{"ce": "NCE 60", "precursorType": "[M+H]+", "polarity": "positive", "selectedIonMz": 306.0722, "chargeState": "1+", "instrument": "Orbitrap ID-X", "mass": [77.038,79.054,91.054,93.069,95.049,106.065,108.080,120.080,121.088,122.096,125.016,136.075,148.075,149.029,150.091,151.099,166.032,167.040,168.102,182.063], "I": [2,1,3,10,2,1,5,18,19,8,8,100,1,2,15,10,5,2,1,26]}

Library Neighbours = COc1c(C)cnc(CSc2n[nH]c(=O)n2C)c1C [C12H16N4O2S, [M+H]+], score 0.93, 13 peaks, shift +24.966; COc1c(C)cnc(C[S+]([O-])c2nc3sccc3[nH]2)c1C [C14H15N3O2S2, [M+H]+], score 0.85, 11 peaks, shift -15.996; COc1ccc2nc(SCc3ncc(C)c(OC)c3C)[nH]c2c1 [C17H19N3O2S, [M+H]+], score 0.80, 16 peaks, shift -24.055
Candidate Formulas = C9H7F4N7O (+0.3 ppm), C14H15N3OS2 (-2.4 ppm), C10H12FN3O7 (-3.3 ppm), C6H17ClFN7S2 (-3.3 ppm), C9H18F2NO4PS (-4.3 ppm); 31 CHNOPSFCl formulas within 5 ppm
Formula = C14H15N3OS2
Fragments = 182.063 C9H12NOS+; 151.099 C9H13NO+; 150.091 C9H12NO+; 136.075 C8H10NO+; 125.016 C5H5N2S+; 122.096 C8H12N+; 121.088 C8H11N+; 120.080 C8H10N+
Smiles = COc1c(C)cnc(CSc2nc3sccc3[nH]2)c1C
